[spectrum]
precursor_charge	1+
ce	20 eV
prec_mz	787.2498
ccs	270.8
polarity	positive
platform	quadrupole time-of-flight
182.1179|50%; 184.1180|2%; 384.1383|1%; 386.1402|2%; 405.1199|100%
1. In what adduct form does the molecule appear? [2M+Na]+
2. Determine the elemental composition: C18H23ClN2O5
3. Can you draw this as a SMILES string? CCCC(=O)N1CCCCC1C(=O)Nc1ccc(OCC(=O)O)c(Cl)c1
4. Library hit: 2-[4-(1-butanoylpiperidine-2-amido)-2-chlorophenoxy]acetic acid
